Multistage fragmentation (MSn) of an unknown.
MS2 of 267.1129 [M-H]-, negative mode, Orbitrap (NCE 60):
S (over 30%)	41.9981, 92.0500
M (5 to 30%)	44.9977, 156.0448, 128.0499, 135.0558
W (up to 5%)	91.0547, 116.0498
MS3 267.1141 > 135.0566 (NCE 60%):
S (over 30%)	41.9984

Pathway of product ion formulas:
C16H15N2O2- -(C9H8O)-> C7H7N2O-
Predicted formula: C16H16N2O2. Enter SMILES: Cc1ccc(C(=O)NC2c3ccccc3CC2O)cn1.
